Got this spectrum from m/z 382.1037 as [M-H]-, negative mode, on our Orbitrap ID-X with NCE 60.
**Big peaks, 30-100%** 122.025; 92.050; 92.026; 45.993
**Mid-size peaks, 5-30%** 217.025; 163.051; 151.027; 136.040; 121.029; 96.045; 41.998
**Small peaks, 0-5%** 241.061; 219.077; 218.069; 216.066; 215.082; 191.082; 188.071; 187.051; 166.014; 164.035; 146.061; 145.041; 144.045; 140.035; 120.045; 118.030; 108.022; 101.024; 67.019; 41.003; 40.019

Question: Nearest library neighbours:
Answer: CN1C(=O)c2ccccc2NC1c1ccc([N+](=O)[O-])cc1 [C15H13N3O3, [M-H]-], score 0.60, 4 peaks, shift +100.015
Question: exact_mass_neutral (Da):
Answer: 383.1117
Question: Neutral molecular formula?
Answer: C19H17N3O6
Question: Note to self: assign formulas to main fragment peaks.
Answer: 163.051 C8H7N2O2-; 122.025 C6H4NO2-; 121.029 C7H5O2-; 92.050 C6H6N-; 45.993 NO2-
Question: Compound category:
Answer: Benzene and substituted derivatives / Benzoic acids and derivatives
Question: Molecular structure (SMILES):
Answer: O=C(O)c1ccccc1NC(=O)C1CCCN1C(=O)c1ccc([N+](=O)[O-])cc1
